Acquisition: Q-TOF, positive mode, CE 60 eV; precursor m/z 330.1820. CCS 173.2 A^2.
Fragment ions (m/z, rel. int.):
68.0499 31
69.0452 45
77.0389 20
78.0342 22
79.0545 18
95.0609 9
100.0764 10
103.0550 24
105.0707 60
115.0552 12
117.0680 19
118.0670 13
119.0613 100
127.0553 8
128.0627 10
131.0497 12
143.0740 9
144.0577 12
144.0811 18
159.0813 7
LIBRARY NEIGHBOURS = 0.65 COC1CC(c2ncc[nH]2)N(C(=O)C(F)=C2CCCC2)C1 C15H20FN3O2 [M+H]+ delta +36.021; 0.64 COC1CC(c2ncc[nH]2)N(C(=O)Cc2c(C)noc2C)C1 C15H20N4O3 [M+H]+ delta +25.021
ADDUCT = [M+H]+
NEUTRAL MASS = 329.1739
FORMULA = C18H23N3O3
PRECURSOR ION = C18H24N3O3+
FRAGMENTS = 119.0613 C7H7N2+, 105.0707 C8H9+, 69.0452 C3H5N2+
DIAGNOSTIC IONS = 77.0389 = phenyl
SMILES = COCc1cccc(CC(=O)N2CC(OC)CC2c2ncc[nH]2)c1
